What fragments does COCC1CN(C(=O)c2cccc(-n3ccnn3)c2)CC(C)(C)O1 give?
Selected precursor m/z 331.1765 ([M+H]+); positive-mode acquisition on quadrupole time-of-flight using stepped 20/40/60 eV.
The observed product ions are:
74.016:3[C6H2+] 75.023:24[C6H3+] 84.081:6[C5H10N+] 89.039:32[C7H5+] 110.097:3[C7H12N+] 116.050:73[C8H6N+] 142.123:4[C8H16NO+] 144.045:100[C9H6NO+] 172.051:5[C9H6N3O+] 232.097:3 271.144:11 285.160:10 299.151:6[C16H19N4O2+] 303.170:21 313.167:4[C17H21N4O2+] 331.176:32[C17H23N4O3+]
Collision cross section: 188.9
